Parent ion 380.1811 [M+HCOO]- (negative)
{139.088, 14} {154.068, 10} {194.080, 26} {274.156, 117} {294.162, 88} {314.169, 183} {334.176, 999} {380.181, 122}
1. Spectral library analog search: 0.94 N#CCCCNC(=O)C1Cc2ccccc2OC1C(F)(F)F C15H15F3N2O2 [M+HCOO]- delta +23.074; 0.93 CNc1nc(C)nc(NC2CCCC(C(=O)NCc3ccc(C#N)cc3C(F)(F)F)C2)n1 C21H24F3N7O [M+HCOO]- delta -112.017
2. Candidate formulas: C10H22FN9O3 (-0.2 ppm), C15H24F3N3O2 (+2.5 ppm), C15H27F2N3OS (-4.2 ppm), C18H21N7 (-8.8 ppm), C15H30ClN3OS (+9.2 ppm); 29 CHNOPSFCl formulas within 10 ppm
3. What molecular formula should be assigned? C15H24F3N3O2
4. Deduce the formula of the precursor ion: C16H25F3N3O4-
5. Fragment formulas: 334.176 C15H23F3N3O2-; 314.169 C15H22F2N3O2-; 294.162 C15H21FN3O2-; 274.156 C15H20N3O2-
6. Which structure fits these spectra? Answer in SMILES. NC(=O)CN1CCCC(NC(=O)C2CCCC(C(F)(F)F)C2)C1
7. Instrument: Bruker timsTOF Pro 2
8. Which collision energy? stepped 20/40/60 eV
9. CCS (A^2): 184.8
